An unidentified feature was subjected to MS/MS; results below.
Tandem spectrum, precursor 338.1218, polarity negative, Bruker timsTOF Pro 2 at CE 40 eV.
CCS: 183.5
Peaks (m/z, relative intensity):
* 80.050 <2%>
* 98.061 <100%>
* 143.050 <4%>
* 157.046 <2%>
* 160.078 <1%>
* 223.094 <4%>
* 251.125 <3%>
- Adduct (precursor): [M-H]-
- Mass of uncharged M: 339.1282
- Assign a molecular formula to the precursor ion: C17H18F2NO4-
- Elemental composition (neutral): C17H19F2NO4
- rdbe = 8
- Output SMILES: O=C(O)C1(C(=O)NC2CCCc3cc(OC(F)F)ccc32)CCC1
